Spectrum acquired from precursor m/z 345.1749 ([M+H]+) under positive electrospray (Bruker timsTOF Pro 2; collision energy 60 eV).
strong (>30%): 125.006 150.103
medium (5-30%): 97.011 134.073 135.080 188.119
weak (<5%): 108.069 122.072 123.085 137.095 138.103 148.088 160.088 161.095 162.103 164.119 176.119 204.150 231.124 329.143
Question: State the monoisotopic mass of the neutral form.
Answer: 344.1671
Question: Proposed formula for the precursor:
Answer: C18H25N4OS+
Question: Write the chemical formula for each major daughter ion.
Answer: 204.150 C12H18N3+, 188.119 C11H14N3+, 176.119 C10H14N3+, 150.103 C8H12N3+, 134.073 C7H8N3+, 125.006 C6H5OS+, 122.072 C6H8N3+, 97.011 C5H5S+
Question: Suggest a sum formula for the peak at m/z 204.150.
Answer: C12H18N3+
Question: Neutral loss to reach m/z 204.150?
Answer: C6H7NOS
Question: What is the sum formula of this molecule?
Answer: C18H24N4OS
Question: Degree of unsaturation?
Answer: 9
Question: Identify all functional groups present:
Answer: amide, aniline nitrogen, piperidine, thiophene, pyrimidine
Question: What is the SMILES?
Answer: Cc1ccc(C(=O)NC2CCN(c3cc(C(C)C)ncn3)CC2)s1
